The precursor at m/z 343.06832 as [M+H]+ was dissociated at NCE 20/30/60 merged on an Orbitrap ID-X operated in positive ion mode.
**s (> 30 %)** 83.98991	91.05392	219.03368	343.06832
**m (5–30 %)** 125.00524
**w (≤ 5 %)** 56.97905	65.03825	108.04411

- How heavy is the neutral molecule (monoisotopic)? 342.0609
- Elemental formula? C16H14N4OS2
- Main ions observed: 219.03368 C9H7N4OS+; 91.05392 C7H7+; 65.03825 C5H5+; 56.97905 C2HS+
- Diagnostic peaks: 91.05392 = benzyl/tropylium
- Structure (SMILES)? Cc1occc1-c1nn2c(CSCc3ccccc3)nnc2s1
